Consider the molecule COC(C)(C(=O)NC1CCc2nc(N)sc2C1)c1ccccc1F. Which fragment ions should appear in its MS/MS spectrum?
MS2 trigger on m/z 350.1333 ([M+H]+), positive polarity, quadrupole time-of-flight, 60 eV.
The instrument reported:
[
151.0333(100)
153.0489(57)
111.0273(52)
109.0117(47)
124.0223(35)
126.0377(26) C6H8NS+
103.0552(24)
77.0389(24) C6H5+
127.0337(22)
92.0506(21)
119.0609(20)
94.0662(20)
121.0457(18) C8H6F+
123.0613(17) C8H8F+
101.0391(13) C8H5+
93.0575(12) C6H7N+
138.0727(8) C8H9FN+
67.0546(7)
136.0229(6)
99.0267(6)
]
CCS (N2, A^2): 181.7
